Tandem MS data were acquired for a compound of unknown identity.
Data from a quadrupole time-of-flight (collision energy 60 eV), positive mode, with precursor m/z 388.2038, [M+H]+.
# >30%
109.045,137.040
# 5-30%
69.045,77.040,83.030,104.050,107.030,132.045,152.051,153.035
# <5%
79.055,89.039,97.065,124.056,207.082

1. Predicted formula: C21H26FN3O3
2. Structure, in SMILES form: C(OCc1cc(C(=O)NC2CC(Cn3ccnc3)CC2O)ccc1F)C1CC1
